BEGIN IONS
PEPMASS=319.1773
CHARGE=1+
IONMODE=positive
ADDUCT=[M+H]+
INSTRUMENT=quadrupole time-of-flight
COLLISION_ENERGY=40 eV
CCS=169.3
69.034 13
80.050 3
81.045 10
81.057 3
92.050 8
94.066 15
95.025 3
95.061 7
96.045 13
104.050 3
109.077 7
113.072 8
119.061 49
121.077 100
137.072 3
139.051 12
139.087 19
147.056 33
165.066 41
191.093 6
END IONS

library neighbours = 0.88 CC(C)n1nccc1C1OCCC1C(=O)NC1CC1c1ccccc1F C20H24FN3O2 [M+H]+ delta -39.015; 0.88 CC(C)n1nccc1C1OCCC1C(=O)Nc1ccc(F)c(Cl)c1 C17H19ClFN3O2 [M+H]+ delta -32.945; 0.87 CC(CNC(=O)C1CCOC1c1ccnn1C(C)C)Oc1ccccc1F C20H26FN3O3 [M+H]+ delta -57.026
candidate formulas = C8H24ClFN8O2 (+1.7 ppm), C16H22N4O3 (+2.6 ppm), C16H30O2S2 (+4.1 ppm), C13H23F5N2O (-9.5 ppm); 23 CHNOPSFCl formulas within 10 ppm
formula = C16H22N4O3
fragments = 165.066 C8H9N2O2+, 121.077 C7H9N2+, 119.061 C7H7N2+
smiles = Cc1cc(CNC(=O)C2CCOC2c2ccnn2C(C)C)on1
